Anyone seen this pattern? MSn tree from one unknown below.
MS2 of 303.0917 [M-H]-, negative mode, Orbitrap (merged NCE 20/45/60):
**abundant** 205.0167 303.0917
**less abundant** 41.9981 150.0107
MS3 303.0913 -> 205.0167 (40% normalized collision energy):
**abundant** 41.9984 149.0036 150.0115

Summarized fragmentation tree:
C16H16ClN2O2- -(C6H10O)-> C10H6ClN2O-
Identify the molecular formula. C16H17ClN2O2
Identify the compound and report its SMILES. O=C(c1cc2ccc(Cl)cc2[nH]1)N1CC(C2CCOC2)C1
